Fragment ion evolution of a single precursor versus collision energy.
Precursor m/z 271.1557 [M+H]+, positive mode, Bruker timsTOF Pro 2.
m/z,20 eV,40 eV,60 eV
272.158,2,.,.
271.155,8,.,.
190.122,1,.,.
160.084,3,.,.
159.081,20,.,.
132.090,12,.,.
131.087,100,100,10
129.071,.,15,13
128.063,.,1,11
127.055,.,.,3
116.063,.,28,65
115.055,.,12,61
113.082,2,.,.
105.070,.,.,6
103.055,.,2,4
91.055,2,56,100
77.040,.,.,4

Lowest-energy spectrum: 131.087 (C10H11+) on top. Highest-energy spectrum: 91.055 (C7H7+) on top.
{"fragments": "159.081 C11H11O+; 131.087 C10H11+; 129.071 C10H9+; 128.063 C10H8+; 116.063 C9H8+; 115.055 C9H7+; 91.055 C7H7+", "formula": "C15H18N4O", "smiles": "Cc1cccc(C2(C(=O)N(C)Cc3nnc[nH]3)CC2)c1"}
